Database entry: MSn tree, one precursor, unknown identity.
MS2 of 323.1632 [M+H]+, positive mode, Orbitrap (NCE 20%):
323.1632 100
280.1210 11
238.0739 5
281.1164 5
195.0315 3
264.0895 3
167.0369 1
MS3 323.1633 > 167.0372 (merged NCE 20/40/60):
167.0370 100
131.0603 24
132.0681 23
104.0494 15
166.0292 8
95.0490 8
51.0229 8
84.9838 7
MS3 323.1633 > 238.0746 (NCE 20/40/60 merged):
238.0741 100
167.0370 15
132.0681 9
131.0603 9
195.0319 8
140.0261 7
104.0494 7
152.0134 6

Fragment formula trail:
C16H24ClN4O+ -(C8H16N2O)-> C8H8ClN2+
C16H24ClN4O+ -(C5H11N)-> C11H13ClN3O+
formula: C16H23ClN4O
smiles: n1cc(Cl)c(C(=O)N2CCN(C(C)C)CC2)cc1NC1CC1
